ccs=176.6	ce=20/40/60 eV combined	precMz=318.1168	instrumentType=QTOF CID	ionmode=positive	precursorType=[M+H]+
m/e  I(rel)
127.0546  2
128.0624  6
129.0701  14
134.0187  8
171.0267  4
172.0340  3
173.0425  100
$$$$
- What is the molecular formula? C17H19NO3S
- Structure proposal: c1(-c2csc(CN3CC(O)CC3C(=O)OC)c2)ccccc1
